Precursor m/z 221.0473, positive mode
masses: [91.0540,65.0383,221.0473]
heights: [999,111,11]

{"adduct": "[M+H]+", "formula": "C11H9ClN2O", "diagnostic_ions": "91.0540 = benzyl/tropylium", "smiles": "Clc1cc(OCc2ccccc2)cnn1", "name": "5-(benzyloxy)-3-chloropyridazine", "instrument": "Orbitrap ID-X", "collision_energy": "stepped or merged NCE 15/20/60"}
